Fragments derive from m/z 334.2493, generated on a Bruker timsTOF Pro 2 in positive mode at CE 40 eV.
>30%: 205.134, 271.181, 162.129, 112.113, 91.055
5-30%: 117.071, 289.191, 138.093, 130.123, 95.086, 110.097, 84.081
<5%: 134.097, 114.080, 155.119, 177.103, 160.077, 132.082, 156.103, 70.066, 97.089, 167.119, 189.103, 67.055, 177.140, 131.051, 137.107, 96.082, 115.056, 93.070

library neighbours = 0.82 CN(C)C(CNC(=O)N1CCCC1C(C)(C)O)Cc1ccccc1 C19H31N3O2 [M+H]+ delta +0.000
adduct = [M+H]+
neutral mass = 333.2416
formula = C19H31N3O2
groups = alcohol; tertiary amine; urea; benzene ring; pyrrolidine
smiles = CN(C)CC(Cc1ccccc1)NC(=O)N1CCCC1C(C)(C)O
